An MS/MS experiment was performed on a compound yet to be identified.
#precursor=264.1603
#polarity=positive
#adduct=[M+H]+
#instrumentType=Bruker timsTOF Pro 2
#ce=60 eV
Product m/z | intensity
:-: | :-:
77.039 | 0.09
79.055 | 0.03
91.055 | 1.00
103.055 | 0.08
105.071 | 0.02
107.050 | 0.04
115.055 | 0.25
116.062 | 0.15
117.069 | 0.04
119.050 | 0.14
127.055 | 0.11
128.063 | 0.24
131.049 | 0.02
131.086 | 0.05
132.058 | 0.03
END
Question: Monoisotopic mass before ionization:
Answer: 263.1521
Question: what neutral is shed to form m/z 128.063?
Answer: C5H14NO3
Question: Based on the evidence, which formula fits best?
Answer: C15H21NO3
Question: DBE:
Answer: 6
Question: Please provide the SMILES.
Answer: CC(C)(CO)NC(=O)c1cccc(C2CCOC2)c1
